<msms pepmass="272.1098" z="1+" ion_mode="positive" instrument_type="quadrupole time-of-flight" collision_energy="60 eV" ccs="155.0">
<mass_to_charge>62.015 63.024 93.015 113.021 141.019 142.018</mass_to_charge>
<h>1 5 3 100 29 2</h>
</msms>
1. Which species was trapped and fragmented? [M+H]+
2. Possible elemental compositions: C13H15F2NO3 (+1.9 ppm), C7H18ClN5O4 (-8.1 ppm), C6H18FN7S2 (-8.8 ppm); 22 CHNOPSFCl formulas within 10 ppm
3. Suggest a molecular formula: C13H15F2NO3
4. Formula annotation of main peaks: 113.021 C6H3F2+
5. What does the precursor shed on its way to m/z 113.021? C7H13NO3
6. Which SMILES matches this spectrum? CC(C)CN(CC(=O)O)C(=O)c1cc(F)ccc1F
